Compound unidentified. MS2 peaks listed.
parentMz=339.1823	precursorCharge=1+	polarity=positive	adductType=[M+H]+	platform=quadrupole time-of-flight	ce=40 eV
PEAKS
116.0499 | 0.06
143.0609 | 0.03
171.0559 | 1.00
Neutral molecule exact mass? 338.1743
Composition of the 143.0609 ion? C9H7N2+
Single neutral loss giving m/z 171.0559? C9H16N2O
Elemental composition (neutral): C19H22N4O2
Give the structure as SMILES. C=CCN(C)C(=O)C1CCCN1C(=O)c1cncn1-c1ccccc1
